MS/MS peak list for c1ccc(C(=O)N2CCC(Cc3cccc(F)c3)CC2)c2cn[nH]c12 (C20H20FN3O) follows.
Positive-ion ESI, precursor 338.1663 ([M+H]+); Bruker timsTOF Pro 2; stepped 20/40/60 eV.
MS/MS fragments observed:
90.0345 (12), 109.0456 (35, C7H6F+), 117.0456 (39), 135.0613 (11, C9H8F+), 145.0406 (59, C8H5N2O+), 147.0579 (3), 149.0769 (4, C10H10F+), 338.1672 (100, C20H21FN3O+)
Ion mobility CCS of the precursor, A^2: 185.7
